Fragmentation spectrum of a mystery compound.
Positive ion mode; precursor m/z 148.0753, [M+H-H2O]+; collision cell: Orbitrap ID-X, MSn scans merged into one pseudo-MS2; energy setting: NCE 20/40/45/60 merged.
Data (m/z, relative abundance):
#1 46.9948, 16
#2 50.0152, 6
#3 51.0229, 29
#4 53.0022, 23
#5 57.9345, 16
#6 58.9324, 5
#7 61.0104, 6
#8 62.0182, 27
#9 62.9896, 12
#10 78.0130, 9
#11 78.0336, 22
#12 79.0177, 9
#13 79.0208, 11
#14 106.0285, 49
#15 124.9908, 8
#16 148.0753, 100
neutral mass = 165.0790
fragments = 106.0285 C6H4NO+, 78.0336 C5H4N+, 50.0152 C4H2+
formula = C9H11NO2
rdbe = 5
name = 5,6,7,8-tetrahydroindolizine-2-carboxylic acid
smiles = C(=O)(O)c1cc2n(c1)CCCC2
